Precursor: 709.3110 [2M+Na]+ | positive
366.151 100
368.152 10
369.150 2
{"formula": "C20H25NO2S", "instrument": "Bruker timsTOF Pro 2", "collision_energy": "20 eV", "ccs": "260.6"}
